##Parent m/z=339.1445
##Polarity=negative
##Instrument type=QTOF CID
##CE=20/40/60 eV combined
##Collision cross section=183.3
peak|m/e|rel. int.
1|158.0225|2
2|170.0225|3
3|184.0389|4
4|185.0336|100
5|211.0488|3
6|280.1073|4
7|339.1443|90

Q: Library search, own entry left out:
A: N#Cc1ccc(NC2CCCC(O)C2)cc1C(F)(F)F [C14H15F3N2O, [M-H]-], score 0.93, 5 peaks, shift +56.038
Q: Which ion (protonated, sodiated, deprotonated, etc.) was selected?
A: [M-H]-
Q: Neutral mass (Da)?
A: 340.1511
Q: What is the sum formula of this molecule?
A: C16H19F3N4O
Q: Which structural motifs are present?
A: amide, tertiary amine, aniline nitrogen, nitrile, benzene ring, piperidine, trifluoromethyl
Q: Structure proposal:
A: N(c1ccc(C#N)c(C(F)(F)F)c1)C1CCN(CC(=O)NC)CC1
